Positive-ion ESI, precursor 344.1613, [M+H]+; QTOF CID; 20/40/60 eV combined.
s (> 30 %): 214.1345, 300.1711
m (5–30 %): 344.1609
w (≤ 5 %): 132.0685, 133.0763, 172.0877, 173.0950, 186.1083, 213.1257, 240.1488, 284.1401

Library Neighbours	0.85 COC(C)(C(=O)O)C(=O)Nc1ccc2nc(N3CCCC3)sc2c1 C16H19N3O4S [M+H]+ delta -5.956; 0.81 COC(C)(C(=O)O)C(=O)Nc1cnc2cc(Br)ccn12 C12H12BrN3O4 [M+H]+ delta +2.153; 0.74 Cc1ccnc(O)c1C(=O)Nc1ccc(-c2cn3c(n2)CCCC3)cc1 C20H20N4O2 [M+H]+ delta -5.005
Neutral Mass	343.1532
Candidate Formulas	C19H17N7 (-1.5 ppm), C18H21N3O4 (+2.4 ppm), C11H18FN9O3 (+6.9 ppm); 50 CHNOPSFCl formulas within 10 ppm
Formula	C18H21N3O4
Groups	carboxylic acid; amide; methoxy; benzene ring; imidazole
Smiles	COC(C)(C(=O)O)C(=O)Nc1cccc(-c2cn3c(n2)CCCC3)c1
